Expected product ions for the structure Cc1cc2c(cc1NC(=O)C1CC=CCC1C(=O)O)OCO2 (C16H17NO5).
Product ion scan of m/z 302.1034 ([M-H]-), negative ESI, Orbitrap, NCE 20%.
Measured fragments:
302.102 100 = C16H16NO5- / 151.039 36 = C8H7O3- / 284.092 32 = C16H14NO4- / 258.112 27 = C15H16NO3- / 150.055 7 = C8H8NO2- / 230.118 2 = C14H16NO2-
